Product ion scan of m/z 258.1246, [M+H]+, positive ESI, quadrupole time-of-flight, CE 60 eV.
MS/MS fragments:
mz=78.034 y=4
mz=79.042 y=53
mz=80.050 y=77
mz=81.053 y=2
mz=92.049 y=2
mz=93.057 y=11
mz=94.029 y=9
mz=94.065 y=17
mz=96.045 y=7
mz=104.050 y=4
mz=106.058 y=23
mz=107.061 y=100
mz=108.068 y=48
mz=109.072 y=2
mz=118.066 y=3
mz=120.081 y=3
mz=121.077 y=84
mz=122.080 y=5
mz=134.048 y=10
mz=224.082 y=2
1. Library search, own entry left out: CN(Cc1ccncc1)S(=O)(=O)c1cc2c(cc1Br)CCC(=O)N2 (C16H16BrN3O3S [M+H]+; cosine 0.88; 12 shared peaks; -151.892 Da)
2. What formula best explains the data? C14H15N3O2
3. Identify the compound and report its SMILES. CCC(NC(=O)c1ncccc1O)c1ccncc1
